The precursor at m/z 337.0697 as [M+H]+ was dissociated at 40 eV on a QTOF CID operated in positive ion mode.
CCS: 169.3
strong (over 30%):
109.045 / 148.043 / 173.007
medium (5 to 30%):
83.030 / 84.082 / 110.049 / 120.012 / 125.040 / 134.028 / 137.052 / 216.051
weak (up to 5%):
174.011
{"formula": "C12H17FN2O4S2", "smiles": "Cc1cccc(F)c1S(=O)(=O)NCCN1CCCS1(=O)=O"}
